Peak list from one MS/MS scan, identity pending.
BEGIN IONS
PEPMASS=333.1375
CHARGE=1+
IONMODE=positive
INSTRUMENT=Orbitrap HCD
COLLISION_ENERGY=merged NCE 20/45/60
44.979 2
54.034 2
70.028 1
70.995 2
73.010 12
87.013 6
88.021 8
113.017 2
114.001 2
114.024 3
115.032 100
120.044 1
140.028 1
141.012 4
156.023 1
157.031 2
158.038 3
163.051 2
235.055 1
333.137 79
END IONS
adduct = [M+H]+
formula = C16H20N4O2S
smiles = CCCCOc1ccc(C=NNC(=O)c2sc(N)nc2C)cc1
